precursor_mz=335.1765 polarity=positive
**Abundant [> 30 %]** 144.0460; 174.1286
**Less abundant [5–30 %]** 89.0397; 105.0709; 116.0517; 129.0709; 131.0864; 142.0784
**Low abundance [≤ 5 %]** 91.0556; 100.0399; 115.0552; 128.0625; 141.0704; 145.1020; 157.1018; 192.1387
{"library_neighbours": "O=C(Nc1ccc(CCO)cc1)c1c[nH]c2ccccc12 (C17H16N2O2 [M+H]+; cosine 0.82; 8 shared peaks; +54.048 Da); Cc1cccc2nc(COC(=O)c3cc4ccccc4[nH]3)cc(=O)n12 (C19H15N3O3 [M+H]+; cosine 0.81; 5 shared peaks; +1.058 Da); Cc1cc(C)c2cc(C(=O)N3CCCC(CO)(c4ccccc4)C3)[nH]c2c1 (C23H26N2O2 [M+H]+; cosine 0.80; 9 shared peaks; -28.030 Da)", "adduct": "[M+H]+", "formula": "C21H22N2O2", "fragments": "174.1286 C12H16N+; 144.0460 C9H6NO+; 131.0864 C10H11+; 129.0709 C10H9+; 116.0517 C8H6N+", "diagnostic_ions": "91.0556 = benzyl/tropylium", "smiles": "O=C(c1cc2ccccc2[nH]1)N1CCC(c2ccccc2CO)CC1", "instrument": "Bruker timsTOF Pro 2", "collision_energy": "40 eV"}
